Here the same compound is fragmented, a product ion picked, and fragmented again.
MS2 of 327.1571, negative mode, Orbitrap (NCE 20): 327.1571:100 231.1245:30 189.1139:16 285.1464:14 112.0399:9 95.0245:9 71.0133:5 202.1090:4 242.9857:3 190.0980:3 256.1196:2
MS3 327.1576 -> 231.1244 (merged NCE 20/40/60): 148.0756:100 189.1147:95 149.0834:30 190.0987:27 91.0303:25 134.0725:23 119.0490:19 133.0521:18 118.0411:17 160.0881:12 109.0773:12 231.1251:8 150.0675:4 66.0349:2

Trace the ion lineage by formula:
C16H19N6O2- -(C4H4N2O)-> C12H15N4O-
Q: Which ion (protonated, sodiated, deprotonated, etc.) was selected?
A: [M-H]-
Q: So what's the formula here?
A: C16H20N6O2
Q: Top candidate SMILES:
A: CC(=O)N1CC(C(=O)Nc2cc(C(C)C)nn2-c2ncccn2)C1
